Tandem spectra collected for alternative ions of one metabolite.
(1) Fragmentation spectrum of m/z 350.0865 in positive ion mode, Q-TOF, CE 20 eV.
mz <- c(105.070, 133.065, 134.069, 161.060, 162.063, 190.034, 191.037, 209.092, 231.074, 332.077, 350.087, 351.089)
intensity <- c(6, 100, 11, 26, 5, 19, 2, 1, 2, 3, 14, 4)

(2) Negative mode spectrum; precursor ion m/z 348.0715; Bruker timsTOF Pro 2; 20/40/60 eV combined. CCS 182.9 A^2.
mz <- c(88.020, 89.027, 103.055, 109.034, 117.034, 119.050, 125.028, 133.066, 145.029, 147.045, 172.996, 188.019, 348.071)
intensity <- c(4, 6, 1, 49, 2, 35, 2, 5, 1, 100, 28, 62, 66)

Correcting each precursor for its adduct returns 349.0792 from 350.0865 as [M+H]+; 349.0788 from 348.0715 as [M-H]-.
Elemental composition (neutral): C17H16FNO4S. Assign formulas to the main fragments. from the [M-H]- precursor, 188.019 C7H7FNO2S-; 172.996 C6H4FNO2S-; 147.045 C9H7O2-; 119.050 C8H7O-; 89.027 C6H3N-. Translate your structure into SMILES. CS(=O)(=O)c1ccc(NC(=O)C2COc3ccccc3C2)cc1F.
